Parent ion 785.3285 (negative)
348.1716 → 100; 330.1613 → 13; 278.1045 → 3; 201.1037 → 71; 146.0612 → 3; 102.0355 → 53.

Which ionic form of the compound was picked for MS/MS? [2M-H]-. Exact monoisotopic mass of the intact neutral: 393.1689. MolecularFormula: C22H23N3O4. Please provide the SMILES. CC(C)Cn1nc(C(=O)Nc2cccc(C(C)C(=O)O)c2)c2ccccc2c1=O. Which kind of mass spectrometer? Bruker timsTOF Pro 2. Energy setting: 60 eV. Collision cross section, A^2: 270.7.
